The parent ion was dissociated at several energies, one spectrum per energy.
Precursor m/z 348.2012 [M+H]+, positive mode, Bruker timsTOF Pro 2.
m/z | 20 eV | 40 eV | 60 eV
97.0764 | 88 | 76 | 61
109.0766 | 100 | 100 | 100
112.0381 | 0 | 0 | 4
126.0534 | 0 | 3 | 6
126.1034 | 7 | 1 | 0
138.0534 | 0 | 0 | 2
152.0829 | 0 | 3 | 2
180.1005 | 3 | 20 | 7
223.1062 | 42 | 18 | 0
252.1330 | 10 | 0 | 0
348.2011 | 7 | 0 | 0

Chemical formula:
C15H24F3N5O
Can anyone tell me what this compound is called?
3-[(1,5-dimethyl-1H-pyrazol-4-yl)methyl]-1-{[1-(2,2,2-trifluoroethyl)piperidin-4-yl]methyl}urea
Structure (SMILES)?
Cc1c(CNC(=O)NCC2CCN(CC(F)(F)F)CC2)cnn1C
